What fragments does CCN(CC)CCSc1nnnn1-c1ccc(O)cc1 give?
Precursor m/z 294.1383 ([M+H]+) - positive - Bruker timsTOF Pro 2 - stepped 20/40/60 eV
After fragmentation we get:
86.096 <1.000>
132.085 <0.259>
100.112 <0.159>
72.081 <0.102>
133.040 <0.036>
294.138 <0.034>
104.053 <0.022>
